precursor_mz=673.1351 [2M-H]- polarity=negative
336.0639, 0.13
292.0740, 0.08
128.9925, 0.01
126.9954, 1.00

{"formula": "C16H16ClNO5", "fragments": "336.0639 C16H15ClNO5-; 292.0740 C15H15ClNO3-; 126.9954 C6H4ClO-", "smiles": "Cc1cc(C(=O)O)oc1C(=O)NCC(C)Oc1cccc(Cl)c1", "instrument": "Bruker timsTOF Pro 2", "collision_energy": "40 eV", "ccs": "272.4"}
